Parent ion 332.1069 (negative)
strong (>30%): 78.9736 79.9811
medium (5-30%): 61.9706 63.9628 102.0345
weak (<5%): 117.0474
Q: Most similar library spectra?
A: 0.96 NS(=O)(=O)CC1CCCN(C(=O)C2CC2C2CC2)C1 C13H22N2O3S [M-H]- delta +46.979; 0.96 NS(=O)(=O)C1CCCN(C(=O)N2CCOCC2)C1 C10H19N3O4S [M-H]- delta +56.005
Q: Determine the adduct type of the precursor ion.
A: [M-H]-
Q: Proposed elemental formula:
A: C16H19N3O3S
Q: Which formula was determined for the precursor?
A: C16H18N3O3S-
Q: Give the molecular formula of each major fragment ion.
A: 79.9811 H2NO2S-; 78.9736 HNO2S-; 63.9628 O2S-
Q: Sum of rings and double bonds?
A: 9
Q: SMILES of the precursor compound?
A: Cc1ccc2cc(C(=O)N3CCC(CS(N)(=O)=O)C3)ccc2n1
Q: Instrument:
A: Bruker timsTOF Pro 2
Q: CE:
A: 60 eV
Q: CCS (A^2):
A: 181.4
